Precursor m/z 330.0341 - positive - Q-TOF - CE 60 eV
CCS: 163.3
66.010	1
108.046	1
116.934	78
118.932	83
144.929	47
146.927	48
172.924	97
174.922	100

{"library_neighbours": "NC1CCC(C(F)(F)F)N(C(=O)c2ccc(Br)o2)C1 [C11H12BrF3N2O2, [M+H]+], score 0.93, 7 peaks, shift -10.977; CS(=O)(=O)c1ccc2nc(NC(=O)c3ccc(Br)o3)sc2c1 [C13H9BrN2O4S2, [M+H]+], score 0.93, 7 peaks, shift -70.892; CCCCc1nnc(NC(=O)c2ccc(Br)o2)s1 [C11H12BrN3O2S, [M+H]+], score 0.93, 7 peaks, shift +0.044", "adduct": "[M+H]+", "formula": "C13H16BrNO4", "rdbe": "6", "groups": "ester, amide, methoxy, furan, aryl bromide", "smiles": "COC(=O)CN(C(=O)c1coc(Br)c1)C1CCCC1"}
